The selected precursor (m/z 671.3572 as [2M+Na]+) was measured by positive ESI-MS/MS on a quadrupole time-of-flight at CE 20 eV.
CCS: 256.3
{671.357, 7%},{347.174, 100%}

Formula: C20H24N2O2
Fragments: 347.174 C20H24N2NaO2+
